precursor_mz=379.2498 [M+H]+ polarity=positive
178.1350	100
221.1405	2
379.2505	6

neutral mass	378.2420
formula	C23H30N4O
fragments	178.1350 C10H16N3+
smiles	O=C(NC(CC1CCC1)c1ccccc1)N1CCN(Cc2ccccn2)CC1
name	N-(2-cyclobutyl-1-phenylethyl)-4-[(pyridin-2-yl)methyl]piperazine-1-carboxamide
instrument	Bruker timsTOF Pro 2
collision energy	20 eV
ccs	188.5
